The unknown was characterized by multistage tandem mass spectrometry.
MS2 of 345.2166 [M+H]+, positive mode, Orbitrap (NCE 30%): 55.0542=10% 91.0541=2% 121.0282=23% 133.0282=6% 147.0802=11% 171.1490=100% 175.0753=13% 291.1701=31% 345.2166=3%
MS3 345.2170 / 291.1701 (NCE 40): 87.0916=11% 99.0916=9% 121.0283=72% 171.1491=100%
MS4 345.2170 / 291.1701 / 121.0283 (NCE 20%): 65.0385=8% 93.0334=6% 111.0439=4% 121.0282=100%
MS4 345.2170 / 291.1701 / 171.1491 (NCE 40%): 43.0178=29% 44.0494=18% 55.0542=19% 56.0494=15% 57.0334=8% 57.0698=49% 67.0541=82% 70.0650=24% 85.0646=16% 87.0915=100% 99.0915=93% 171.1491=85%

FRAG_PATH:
C20H29N2O3+, minus C4H6 gives C16H23N2O3+, minus C9H18N2O gives C7H5O2+
C20H29N2O3+, minus C4H6 gives C16H23N2O3+, minus C7H4O2 gives C9H19N2O+
Question: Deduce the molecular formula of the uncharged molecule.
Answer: C20H28N2O3
Question: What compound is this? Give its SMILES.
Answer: O1CCC(N2CCN(C(=O)c3ccccc3OCC3CC3)CC2)CC1
Question: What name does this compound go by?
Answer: 1-[2-(cyclopropylmethoxy)benzoyl]-4-(oxan-4-yl)piperazine
